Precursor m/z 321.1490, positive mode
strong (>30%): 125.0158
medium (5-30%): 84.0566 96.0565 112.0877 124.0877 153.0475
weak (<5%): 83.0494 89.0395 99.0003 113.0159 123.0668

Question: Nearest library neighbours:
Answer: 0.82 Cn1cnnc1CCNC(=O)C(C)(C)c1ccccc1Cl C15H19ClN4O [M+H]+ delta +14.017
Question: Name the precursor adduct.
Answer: [M+H]+
Question: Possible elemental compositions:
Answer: C16H21ClN4O (+4.2 ppm), C15H21N4O2P (+4.7 ppm), C14H17FN6O2 (+6.3 ppm), C13H25ClN4OS (-6.4 ppm), C16H26F2S2 (-8.4 ppm); 44 CHNOPSFCl formulas within 10 ppm
Question: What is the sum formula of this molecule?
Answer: C16H21ClN4O
Question: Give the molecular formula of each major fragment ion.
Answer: 125.0158 C7H6Cl+, 124.0877 C6H10N3+, 96.0565 C4H6N3+
Question: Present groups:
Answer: amide, benzene ring, aryl chloride
Question: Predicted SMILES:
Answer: CCn1cnnc1CCNC(=O)C(C)(C)c1cccc(Cl)c1
Question: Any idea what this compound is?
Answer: 2-(3-chlorophenyl)-N-[2-(4-ethyl-4H-1,2,4-triazol-3-yl)ethyl]-2-methylpropanamide
Question: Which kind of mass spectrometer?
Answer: Bruker timsTOF Pro 2
Question: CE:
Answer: 60 eV
Question: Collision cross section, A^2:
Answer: 176.2
